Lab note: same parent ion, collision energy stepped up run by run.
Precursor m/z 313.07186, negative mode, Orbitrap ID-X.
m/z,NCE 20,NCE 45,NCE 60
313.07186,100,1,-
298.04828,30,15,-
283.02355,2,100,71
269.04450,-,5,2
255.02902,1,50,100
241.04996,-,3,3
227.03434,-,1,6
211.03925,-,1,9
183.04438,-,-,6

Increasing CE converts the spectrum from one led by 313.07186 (C17H13O6-) to one led by 255.02902 (C14H7O5-).
State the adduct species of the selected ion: [M-H]-. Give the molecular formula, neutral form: C17H14O6. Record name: Ermanin. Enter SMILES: c1c(O)cc2oc(-c3ccc(OC)cc3)c(OC)c(=O)c2c1O. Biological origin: Tanacetum microphyllum, Agnorhiza bolanderi, Zingiber zerumbet, Zingiber ottensii and others.
